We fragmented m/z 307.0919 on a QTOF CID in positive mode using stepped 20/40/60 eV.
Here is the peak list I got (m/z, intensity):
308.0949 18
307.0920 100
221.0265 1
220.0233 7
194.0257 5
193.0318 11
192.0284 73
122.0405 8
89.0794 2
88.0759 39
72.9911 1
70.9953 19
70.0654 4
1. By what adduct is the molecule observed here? [M+H]+
2. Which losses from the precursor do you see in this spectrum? C4H9NO (morpholine) to 220.0233
3. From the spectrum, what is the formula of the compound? C15H15FN2O2S
4. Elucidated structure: O=C(Cc1csc(-c2cccc(F)c2)n1)N1CCOCC1
